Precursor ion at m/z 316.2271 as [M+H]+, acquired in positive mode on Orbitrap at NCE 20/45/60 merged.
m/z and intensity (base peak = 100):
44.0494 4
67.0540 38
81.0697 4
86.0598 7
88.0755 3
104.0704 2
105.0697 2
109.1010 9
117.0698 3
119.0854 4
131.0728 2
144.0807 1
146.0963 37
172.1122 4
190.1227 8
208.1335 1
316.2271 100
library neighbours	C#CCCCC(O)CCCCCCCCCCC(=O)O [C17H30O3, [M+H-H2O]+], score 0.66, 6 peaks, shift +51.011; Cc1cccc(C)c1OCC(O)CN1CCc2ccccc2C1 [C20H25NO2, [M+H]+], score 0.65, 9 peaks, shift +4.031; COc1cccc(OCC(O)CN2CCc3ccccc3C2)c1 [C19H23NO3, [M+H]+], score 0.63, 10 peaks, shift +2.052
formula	C20H29NO2
class	Tetrahydroisoquinolines
smiles	OC(COCC1CC2CCC1C2)CN1CCc2ccccc2C1
